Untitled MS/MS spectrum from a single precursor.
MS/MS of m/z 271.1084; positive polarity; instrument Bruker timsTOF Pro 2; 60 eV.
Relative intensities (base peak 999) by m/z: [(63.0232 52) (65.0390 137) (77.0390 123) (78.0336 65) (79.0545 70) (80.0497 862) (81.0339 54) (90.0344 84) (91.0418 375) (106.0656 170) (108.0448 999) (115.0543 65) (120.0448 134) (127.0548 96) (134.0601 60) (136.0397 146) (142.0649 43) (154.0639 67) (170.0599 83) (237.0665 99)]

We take [M+H]+, so the intact neutral weighs 271.1084 - 1.0073 = 270.1011 Da.
Formula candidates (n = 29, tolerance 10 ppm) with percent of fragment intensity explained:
C8H14N8OS 0.0 ppm, 92%
C15H14N2O3 +2.5 ppm, 97%
C9H15N6O2P +6.3 ppm, 98%
C8H11FN8O2 +8.2 ppm, 96%
Tie-break: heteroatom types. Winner C15H14N2O3 (+2.5 ppm, RDBE 10); runner-up C9H15N6O2P needs more element kinds.
Given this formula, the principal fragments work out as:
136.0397 C7H6NO2+, loss of C8H9NO
108.0448 C6H6NO+, loss of C9H9NO2
106.0656 C7H8N+, loss of C8H7NO3
91.0418 C6H5N+, loss of C9H10NO3
80.0497 C5H6N+, loss of C10H9NO3
Best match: c1ccc2c(c1)OCCN2C(=O)c1c[nH]c(=O)cc1C [C15H14N2O3]
